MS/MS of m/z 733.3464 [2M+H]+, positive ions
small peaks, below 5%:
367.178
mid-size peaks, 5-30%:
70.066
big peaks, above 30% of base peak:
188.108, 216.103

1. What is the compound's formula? C20H22N4O3
2. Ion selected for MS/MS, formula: C40H45N8O6+
3. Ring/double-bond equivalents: 12
4. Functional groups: amide, urea, benzene ring, pyrrolidine
5. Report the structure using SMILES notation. NC(=O)Nc1cccc(NC(=O)C2CCCN2C(=O)Cc2ccccc2)c1
6. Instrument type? Bruker timsTOF Pro 2
7. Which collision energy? 40 eV
8. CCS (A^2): 260.2
